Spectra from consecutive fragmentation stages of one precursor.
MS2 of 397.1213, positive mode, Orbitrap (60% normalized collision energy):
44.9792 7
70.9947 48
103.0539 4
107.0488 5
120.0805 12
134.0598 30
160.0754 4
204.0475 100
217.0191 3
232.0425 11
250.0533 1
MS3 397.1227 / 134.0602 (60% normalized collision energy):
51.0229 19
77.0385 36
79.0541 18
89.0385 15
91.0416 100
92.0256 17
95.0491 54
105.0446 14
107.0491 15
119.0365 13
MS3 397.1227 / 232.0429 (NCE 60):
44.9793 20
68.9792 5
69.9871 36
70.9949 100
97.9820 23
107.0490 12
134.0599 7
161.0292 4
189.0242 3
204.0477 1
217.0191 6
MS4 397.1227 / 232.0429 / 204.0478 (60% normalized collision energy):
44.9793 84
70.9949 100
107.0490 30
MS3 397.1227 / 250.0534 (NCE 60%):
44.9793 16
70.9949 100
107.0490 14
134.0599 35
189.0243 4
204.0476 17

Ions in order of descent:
C21H21N2O4S+, minus C13H13NO3S gives C8H8NO+
C21H21N2O4S+, minus C9H11NO2 gives C12H10NO2S+, minus CO gives C11H10NOS+
{"adduct": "[M+H]+", "formula": "C21H20N2O4S", "smiles": "COc1ccccc1-c1nc(CC(=O)NC(Cc2ccccc2)C(=O)O)cs1"}
